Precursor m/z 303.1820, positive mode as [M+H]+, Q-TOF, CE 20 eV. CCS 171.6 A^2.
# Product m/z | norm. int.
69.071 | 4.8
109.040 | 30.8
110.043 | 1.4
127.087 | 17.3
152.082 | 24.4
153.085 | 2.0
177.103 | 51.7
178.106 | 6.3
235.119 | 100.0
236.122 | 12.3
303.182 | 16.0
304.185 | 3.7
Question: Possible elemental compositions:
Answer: C9H22N10S (-0.8 ppm), C16H22N4O2 (+1.5 ppm), C13H26ClF3N2 (+3.5 ppm), C14H21F3N4 (+9.6 ppm); 16 CHNOPSFCl formulas within 10 ppm
Question: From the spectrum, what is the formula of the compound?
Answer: C16H22N4O2
Question: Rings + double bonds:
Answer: 8
Question: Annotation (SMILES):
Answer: Cc1cc(CN(C)C(=O)c2cc(C)n(C(C)C3CC3)n2)no1
